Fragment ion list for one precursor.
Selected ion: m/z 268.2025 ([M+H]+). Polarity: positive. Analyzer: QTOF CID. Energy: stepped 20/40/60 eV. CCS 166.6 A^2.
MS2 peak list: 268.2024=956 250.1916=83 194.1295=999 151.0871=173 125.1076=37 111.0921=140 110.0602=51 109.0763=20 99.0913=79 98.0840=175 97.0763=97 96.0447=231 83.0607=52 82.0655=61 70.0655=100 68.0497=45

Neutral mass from [M+H]+: 268.2025 - 1.0073 = 267.1952 Da.
The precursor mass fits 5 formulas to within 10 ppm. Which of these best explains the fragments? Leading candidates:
C7H25N9S -0.5 ppm, 12%
C14H25N3O2 +2.0 ppm, 97%
C11H26FN3O3 -2.2 ppm, 0%
C9H26ClN7 +5.2 ppm, 50%
C7H22FN9O +7.8 ppm, 62%
Consensus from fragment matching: C14H25N3O2 (+2.0 ppm error, RDBE 4).
Fragment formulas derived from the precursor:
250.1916 C14H24N3O+, loss of water (H2O)
194.1295 C10H16N3O+, loss of C4H10O
151.0871 C8H11N2O+, loss of C6H15NO
111.0921 C6H11N2+, loss of C8H15NO2
99.0913 C5H11N2+, loss of C9H15NO2
98.0840 C5H10N2+, loss of C9H16NO2
97.0763 C5H9N2+, loss of C9H17NO2
96.0447 C5H6NO+, loss of C9H20N2O
70.0655 C4H8N+, loss of C10H18N2O2
Fragment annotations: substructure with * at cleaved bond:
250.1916 *C(C)(C)CCN1CCN(Cc2cc(C)no2)CC1
194.1295 *CN1CCN(Cc2cc(C)no2)CC1
96.0447 *Cc1cc(C)no1
Answer: C14H25N3O2, Cc1cc(CN2CCN(CCC(C)(C)O)CC2)on1
